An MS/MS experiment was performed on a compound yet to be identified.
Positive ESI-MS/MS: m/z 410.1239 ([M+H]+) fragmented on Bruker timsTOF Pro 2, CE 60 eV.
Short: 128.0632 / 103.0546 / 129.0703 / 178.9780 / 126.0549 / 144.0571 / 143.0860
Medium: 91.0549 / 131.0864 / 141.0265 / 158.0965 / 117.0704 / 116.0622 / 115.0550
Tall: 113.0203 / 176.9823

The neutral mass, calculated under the [M+H]+ assumption, is 410.1239 - 1.0073 = 409.1166 Da.
173 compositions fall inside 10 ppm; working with C20H21F2NO4S (+1.7 ppm; RDBE 10).
Taking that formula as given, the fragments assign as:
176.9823 C6H3F2O2S+, loss of C14H19NO2
158.0965 C11H12N+, loss of C9H10F2O4S
129.0703 C10H9+, loss of C10H13F2NO4S
117.0704 C9H9+, loss of C11H13F2NO4S
116.0622 C9H8+, loss of C11H14F2NO4S
113.0203 C6H3F2+, loss of C14H19NO4S
103.0546 C8H7+, loss of C12H15F2NO4S
These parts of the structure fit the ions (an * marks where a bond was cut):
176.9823 *S(=O)(=O)c1ccc(F)c(F)c1
158.0965 *N1CCC(*)(c2ccccc2)CC1
113.0203 *c1ccc(F)c(F)c1
The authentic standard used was ethyl 1-(3,4-difluorobenzenesulfonyl)-4-phenylpiperidine-4-carboxylate, C20H21F2NO4S, SMILES N1(S(=O)(=O)c2ccc(F)c(F)c2)CCC(C(=O)OCC)(c2ccccc2)CC1.
